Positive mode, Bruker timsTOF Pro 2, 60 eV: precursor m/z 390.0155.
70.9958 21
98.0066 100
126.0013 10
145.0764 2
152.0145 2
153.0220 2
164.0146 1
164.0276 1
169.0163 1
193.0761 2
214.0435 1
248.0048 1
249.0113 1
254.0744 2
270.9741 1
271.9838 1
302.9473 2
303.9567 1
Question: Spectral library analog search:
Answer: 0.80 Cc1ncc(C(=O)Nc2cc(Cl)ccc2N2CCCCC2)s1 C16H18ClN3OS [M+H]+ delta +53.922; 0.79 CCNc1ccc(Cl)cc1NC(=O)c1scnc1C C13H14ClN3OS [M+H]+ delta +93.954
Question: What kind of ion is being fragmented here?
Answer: [M+H]+
Question: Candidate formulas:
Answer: C14H13ClFN3O3S2 (+2.9 ppm), C9H14Cl2FN7OS2 (+5.1 ppm), C16H12N3O3PS2 (+6.3 ppm), C14H16Cl2F3NS2 (+7.4 ppm), C17H7Cl2F2N5 (+9.2 ppm); 196 CHNOPSFCl formulas within 10 ppm
Question: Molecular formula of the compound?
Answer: C14H13ClFN3O3S2
Question: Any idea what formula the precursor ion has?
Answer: C14H14ClFN3O3S2+
Question: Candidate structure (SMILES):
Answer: O=C(Cc1cscn1)Nc1cc(S(=O)(=O)NC2CC2)c(Cl)cc1F
Question: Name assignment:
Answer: N-[4-chloro-5-(cyclopropylsulfamoyl)-2-fluorophenyl]-2-(1,3-thiazol-4-yl)acetamide
